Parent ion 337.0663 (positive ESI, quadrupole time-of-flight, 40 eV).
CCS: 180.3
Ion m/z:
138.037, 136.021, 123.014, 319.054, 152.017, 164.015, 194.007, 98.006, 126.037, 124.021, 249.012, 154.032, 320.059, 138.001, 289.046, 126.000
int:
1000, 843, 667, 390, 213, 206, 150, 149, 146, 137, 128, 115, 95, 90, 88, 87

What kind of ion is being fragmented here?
[M+H]+
Monoisotopic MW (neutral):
336.0580
Which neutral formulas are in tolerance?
C11H16ClF3O6 (+0.8 ppm), C15H13FN2O4S (+3.0 ppm), C13H10F2N6OS (-4.4 ppm), C7H18ClFN6O2S2 (-4.5 ppm), C15H13F5OS (-5.1 ppm); 117 CHNOPSFCl formulas within 10 ppm
From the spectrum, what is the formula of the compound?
C15H13FN2O4S
Can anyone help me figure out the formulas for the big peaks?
138.037 C7H8NS+; 136.021 C7H6NS+; 123.014 C6H5NS+
Groups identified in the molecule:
carboxylic acid, amide, benzene ring, thiazole, aryl fluoride
Top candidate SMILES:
O=C(O)c1ccc(F)c(NC(=O)c2cnc(C3CCCO3)s2)c1
